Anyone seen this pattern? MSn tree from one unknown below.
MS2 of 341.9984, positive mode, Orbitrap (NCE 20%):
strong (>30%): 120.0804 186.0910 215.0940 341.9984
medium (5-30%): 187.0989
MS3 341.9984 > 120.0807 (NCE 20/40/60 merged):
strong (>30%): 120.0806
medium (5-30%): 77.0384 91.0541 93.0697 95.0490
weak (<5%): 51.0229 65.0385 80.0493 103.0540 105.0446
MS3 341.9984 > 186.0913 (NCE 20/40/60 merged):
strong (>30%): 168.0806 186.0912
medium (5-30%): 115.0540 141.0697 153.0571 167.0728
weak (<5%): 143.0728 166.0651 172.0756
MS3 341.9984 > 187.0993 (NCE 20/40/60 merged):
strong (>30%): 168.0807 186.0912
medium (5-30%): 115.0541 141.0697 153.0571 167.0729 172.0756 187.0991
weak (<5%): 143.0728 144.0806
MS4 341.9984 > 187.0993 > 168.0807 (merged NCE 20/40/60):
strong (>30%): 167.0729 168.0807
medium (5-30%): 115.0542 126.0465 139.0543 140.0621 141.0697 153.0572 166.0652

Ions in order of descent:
C13H13INO2+ -(C5H3IO2)-> C8H10N+
C13H13INO2+ -(CHIO)-> C12H12NO+
C13H13INO2+ -(CIO)-> C12H13NO+ -(H3O)-> C12H10N+
ADDUCT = [M+H]+
FORMULA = C13H12INO2
SMILES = Cc1cc(NC(=O)c2ccco2)c(C)cc1I
